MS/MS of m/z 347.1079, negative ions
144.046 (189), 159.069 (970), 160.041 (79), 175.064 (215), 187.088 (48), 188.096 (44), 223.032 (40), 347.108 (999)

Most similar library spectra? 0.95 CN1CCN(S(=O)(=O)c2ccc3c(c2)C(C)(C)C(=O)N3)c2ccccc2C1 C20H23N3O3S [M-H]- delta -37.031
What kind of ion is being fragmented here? [M-H]-
Anyone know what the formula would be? C17H20N2O4S
Fragment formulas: 159.069 C10H9NO-, 144.046 C9H6NO-
Substructure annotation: lactam; sulfonamide; benzene ring; furan
Proposed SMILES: Cc1occc1CN(C)S(=O)(=O)c1ccc2c(c1)C(C)(C)C(=O)N2
Exam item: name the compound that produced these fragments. N,3,3-trimethyl-N-[(2-methylfuran-3-yl)methyl]-2-oxo-2,3-dihydro-1H-indole-5-sulfonamide
Instrument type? Bruker timsTOF Pro 2
Which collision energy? stepped 20/40/60 eV
Collision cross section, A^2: 185.3
